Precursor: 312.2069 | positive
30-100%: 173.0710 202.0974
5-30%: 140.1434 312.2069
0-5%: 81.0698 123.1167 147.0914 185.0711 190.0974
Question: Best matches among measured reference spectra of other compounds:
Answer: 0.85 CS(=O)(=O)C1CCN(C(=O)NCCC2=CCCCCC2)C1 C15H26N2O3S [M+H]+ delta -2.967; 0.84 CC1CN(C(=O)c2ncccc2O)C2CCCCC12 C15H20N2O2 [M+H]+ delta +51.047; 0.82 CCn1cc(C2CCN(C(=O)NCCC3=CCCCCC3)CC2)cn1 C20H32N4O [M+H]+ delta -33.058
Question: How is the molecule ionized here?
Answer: [M+H]+
Question: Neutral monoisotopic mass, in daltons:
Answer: 311.1998
Question: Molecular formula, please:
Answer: C19H25N3O
Question: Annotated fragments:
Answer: 202.0974 C11H12N3O+; 173.0710 C10H9N2O+; 140.1434 C9H18N+; 123.1167 C9H15+; 81.0698 C6H9+
Question: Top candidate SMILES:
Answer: Cn1ccc2ccc(NC(=O)N3CC4CCCCCCC43)cc21
Question: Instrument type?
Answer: Orbitrap ID-X
Question: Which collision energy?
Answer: 20% (normalized)
